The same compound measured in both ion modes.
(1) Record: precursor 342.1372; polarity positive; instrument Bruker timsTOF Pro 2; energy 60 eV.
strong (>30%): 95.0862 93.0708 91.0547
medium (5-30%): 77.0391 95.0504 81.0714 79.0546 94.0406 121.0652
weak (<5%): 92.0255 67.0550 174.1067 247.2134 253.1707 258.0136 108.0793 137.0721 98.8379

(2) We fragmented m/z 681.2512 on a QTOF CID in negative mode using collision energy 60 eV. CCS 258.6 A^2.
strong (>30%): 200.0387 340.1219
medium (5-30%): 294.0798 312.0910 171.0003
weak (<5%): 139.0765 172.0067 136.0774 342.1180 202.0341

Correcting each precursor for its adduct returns 341.1299 from 342.1372 as [M+H]+, 341.1292 from 681.2512 as [2M-H]-.
1. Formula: C16H23NO5S
2. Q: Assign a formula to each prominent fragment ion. from the [M+H]+ precursor, 95.0862 C7H11+, 95.0504 C6H7O+, 93.0708 C7H9+, 91.0547 C7H7+, 77.0391 C6H5+
3. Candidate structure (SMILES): CCOc1cccc(S(=O)(=O)NCC2CCC(C(=O)O)CC2)c1
4. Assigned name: (1r,4r)-4-[(3-ethoxybenzenesulfonamido)methyl]cyclohexane-1-carboxylic acid
